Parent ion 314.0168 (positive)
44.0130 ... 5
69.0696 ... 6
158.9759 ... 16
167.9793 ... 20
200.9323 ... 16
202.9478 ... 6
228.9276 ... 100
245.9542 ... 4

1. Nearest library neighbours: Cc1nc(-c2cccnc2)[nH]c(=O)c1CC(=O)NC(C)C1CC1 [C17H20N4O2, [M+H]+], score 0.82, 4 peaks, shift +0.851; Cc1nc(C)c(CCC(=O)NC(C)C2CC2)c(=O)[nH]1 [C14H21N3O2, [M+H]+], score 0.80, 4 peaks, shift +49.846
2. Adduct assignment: [M+H]+
3. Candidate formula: C14H13Cl2NOS
4. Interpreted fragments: 245.9542 C9H6Cl2NOS+; 228.9276 C9H3Cl2OS+; 202.9478 C8H5Cl2S+; 200.9323 C8H3Cl2S+; 167.9793 C8H5ClS+; 69.0696 C5H9+; 44.0130 CH2NO+
5. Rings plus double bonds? 8
6. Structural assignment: C1CCC(NC(=O)c2sc3cc(Cl)ccc3c2Cl)C1
7. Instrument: Orbitrap ID-X
8. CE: NCE 60
